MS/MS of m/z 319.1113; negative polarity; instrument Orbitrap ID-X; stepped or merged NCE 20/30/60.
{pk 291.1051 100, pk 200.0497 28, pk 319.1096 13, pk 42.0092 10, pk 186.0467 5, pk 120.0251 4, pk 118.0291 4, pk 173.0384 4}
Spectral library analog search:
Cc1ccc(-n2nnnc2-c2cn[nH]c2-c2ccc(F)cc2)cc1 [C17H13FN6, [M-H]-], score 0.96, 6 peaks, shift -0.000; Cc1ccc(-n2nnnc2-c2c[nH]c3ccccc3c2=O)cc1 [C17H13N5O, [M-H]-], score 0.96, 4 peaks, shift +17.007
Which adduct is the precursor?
[M-H]-
Monoisotopic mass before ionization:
320.1195
Best-fit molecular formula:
C16H20N2O3S
Exercise: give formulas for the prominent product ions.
118.0291 C7H4NO-
The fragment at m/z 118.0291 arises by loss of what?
C9H15NO2S
Please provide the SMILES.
O=C(NC1CCOCC1)N(Cc1ccoc1)Cc1cccs1
